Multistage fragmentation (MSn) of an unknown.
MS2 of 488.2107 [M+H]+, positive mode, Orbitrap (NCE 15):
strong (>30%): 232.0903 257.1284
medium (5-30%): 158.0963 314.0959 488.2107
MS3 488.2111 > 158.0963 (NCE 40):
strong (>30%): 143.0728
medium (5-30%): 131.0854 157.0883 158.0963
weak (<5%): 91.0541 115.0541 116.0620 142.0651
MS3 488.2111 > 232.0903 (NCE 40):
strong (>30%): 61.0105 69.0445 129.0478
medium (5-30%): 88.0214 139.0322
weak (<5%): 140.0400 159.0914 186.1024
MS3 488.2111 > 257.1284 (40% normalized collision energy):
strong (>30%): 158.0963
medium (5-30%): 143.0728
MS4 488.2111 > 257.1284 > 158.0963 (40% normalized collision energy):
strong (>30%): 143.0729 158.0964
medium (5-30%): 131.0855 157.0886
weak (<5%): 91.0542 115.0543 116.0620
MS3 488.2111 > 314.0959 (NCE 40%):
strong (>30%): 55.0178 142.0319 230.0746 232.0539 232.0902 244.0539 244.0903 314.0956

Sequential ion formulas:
C27H30N5O2S+ -(C16H18N4O2S)-> C11H12N+
C27H30N5O2S+ -(C15H16N2O2)-> C12H14N3S+
C27H30N5O2S+ -(C12H13N3S)-> C15H17N2O2+ -(C4H5NO2)-> C11H12N+
C27H30N5O2S+ -(C11H14N2)-> C16H16N3O2S+
- What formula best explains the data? C27H29N5O2S
- What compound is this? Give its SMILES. Cc1ccc2[nH]cc(CCNC(=O)CCC(=O)N3CCSc4c3c(C)nn4-c3ccccc3)c2c1
